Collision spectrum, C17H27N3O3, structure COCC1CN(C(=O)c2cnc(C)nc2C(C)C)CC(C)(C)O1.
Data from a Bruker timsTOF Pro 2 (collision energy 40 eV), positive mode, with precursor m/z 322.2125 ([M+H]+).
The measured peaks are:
         m/z    rel. int.   assignment
      67.055         0.04        C5H7+
      79.055         0.03        C6H7+
      81.058         0.02       C5H7N+
      81.070         0.03        C6H9+
      84.081         0.03      C5H10N+
      94.066         0.27       C6H8N+
      96.081         0.12      C6H10N+
     118.066         0.05       C8H8N+
     122.060         0.17      C7H8NO+
     124.076         0.14     C7H10NO+
     135.092         0.08     C8H11N2+
     137.107         0.05     C8H13N2+
     145.076         0.12      C9H9N2+
     158.118         0.04    C8H16NO2+
     160.134         0.07    C8H18NO2+
     163.087         1.00    C9H11N2O+
     165.103         0.22    C9H13N2O+
